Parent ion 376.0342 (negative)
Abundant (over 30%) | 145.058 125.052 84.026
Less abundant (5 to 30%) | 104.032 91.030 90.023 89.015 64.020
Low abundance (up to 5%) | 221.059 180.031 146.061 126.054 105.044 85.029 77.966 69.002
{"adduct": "[M-H]-", "candidate_formulas": "C14H14ClF2N3O3S (+0.6 ppm), C10H17Cl2F4NO5 (-1.4 ppm), C14H11N5O6S (-4.1 ppm), C15H13ClN5O3P (-7.9 ppm), C14H13F2NO7S (+9.0 ppm); 168 CHNOPSFCl formulas within 10 ppm", "formula": "C14H14ClF2N3O3S", "smiles": "Cc1nn(C)c(S(=O)(=O)NC2COc3cccc(Cl)c32)c1C(F)F", "instrument": "Bruker timsTOF Pro 2", "collision_energy": "60 eV", "ccs": "172.8"}
